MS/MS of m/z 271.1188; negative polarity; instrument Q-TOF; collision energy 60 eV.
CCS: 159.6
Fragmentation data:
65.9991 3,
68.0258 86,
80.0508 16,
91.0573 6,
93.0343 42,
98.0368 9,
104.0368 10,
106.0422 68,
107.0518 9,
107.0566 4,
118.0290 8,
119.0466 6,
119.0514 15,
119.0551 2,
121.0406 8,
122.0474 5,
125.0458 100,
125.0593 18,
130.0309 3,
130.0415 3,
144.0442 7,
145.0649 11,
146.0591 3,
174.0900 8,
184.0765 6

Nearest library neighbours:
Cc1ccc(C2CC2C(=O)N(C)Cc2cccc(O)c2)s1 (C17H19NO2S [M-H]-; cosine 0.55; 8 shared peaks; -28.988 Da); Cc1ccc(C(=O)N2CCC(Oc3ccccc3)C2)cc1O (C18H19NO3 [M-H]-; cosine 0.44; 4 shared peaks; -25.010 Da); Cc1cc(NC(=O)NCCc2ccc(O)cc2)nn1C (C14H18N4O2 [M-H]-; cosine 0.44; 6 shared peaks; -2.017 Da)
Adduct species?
[M-H]-
Assigned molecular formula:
C14H16N4O2
What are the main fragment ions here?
125.0458 C4H5N4O-, 93.0343 C6H5O-, 68.0258 C2H2N3-
Deduced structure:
CC(C1Cc2ccccc2O1)N(C)C(=O)c1c[nH]nn1
